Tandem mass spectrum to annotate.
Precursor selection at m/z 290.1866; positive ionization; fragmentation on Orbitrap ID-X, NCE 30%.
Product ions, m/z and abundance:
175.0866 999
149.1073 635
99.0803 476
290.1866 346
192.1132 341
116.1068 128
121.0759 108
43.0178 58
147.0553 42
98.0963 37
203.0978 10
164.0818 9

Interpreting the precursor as [M+H]+ gives M = 290.1866 - 1.0073, i.e. 289.1793 Da.
Even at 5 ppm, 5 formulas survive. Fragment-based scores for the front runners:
C16H23N3O2 +1.0 ppm, 100%
C9H23N9S -1.3 ppm, 27%
C13H24FN3O3 -2.9 ppm, 25%
C11H24ClN7 +4.0 ppm, 50%
The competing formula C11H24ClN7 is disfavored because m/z 99.0803, explained by C16H23N3O2 as C6H11O+, is not a subformula ion of it.
In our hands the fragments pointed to C16H23N3O2: +1.0 ppm, RDBE 7.
Candidate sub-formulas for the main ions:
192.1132 C10H14N3O+, loss of C6H10O
175.0866 C10H11N2O+, loss of C6H13NO
149.1073 C9H13N2+, loss of C7H11NO2
147.0553 C8H7N2O+, loss of C8H17NO
121.0759 C7H9N2+, loss of C9H15NO2
116.1068 C6H14NO+, loss of C10H10N2O
99.0803 C6H11O+, loss of C10H13N3O
98.0963 C6H12N+, loss of C10H12N2O2
43.0178 C2H3O+, loss of C14H21N3O
Fragment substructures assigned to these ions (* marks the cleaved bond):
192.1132 *NC(=O)Nc1ccc(C2CCC2)cn1
175.0866 *C(=O)Nc1ccc(C2CCC2)cn1
149.1073 *Nc1ccc(C2CCC2)cn1
116.1068 *NC1(C)CCOC1C
It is 1-(5-cyclobutylpyridin-2-yl)-3-(2,3-dimethyloxolan-3-yl)urea, C16H23N3O2; SMILES string C1CC(c2ccc(NC(=O)NC3(C)CCOC3C)nc2)C1.
